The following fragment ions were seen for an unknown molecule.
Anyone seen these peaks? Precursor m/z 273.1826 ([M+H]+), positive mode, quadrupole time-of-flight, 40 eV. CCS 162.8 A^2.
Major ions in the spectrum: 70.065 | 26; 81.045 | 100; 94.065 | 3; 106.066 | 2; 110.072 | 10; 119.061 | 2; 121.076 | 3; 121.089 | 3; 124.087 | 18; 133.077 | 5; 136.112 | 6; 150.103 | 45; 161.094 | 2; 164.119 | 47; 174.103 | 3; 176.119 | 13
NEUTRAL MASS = 272.1749
DIAGNOSTIC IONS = 70.065 = pyrrolinium (proline/pyrrolidine immonium)
FORMULA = C14H20N6
GROUPS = tertiary amine, aniline nitrogen, pyrrolidine, pyrazole
SMILES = CN(C)c1ccc(C2CCCN2Cc2cc[nH]n2)nn1
